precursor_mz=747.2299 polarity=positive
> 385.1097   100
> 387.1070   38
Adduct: [2M+Na]+
Formula: C19H20ClFN2O2
Precursor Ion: C38H40Cl2F2N4NaO4+
Instrument: Bruker timsTOF Pro 2
Collision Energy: 20/40/60 eV combined
Ccs: 282.3
